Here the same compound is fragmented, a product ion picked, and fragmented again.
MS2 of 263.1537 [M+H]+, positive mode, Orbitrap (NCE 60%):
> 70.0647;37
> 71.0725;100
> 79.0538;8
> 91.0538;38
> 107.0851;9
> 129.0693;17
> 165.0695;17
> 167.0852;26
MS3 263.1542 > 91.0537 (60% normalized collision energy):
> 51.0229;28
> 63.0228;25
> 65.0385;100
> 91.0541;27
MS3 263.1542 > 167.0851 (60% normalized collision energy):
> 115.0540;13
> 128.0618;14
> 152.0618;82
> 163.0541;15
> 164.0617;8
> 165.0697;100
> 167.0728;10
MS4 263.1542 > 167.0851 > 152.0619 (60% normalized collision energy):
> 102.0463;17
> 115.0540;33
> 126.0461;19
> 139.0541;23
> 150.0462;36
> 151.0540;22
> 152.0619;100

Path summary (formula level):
C18H19N2+ -(C5H8N2)-> C13H11+ -(CH3)-> C12H8+
{"formula": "C18H18N2", "smiles": "N#CC(c1ccccc1)(c1ccccc1)C1CCNC1"}
